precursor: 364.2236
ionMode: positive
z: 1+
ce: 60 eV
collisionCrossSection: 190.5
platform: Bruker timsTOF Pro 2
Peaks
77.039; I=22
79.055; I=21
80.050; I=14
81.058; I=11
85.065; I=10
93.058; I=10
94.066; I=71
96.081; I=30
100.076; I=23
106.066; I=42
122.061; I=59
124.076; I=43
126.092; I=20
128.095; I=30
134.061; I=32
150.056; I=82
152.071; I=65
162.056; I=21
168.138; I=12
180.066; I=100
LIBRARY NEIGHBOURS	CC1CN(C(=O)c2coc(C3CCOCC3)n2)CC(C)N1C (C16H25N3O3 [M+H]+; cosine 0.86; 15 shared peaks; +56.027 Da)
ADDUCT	[M+H]+
CANDIDATE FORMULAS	C19H35ClFNS (+0.1 ppm), C19H29N3O4 (+1.4 ppm), C20H25N7 (-2.3 ppm), C19H32ClF2NO (+6.3 ppm), C15H25N9O2 (+8.8 ppm); 30 CHNOPSFCl formulas within 10 ppm
FORMULA	C19H29N3O4
GROUPS	amide, tertiary amine, morpholine, pyrrolidine
SMILES	CCC1CN(C(=O)c2coc(C3CCOCC3)n2)CC1N1CCOCC1
NAME	4-{4-ethyl-1-[2-(oxan-4-yl)-1,3-oxazole-4-carbonyl]pyrrolidin-3-yl}morpholine
